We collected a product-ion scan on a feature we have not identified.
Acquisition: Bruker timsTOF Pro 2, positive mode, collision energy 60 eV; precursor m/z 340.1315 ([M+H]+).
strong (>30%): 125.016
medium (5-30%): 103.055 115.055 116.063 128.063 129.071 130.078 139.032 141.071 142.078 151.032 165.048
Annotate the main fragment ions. 142.078 C11H10+, 130.078 C10H10+, 125.016 C7H6Cl+
Anyone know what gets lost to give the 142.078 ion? C6H13ClNO4
Give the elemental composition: C17H22ClNO4
What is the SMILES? c1cccc(C2(C(=O)NCC(C)(C)C(=O)O)CCOCC2)c1Cl
Known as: 3-{[4-(2-chlorophenyl)oxan-4-yl]formamido}-2,2-dimethylpropanoic acid
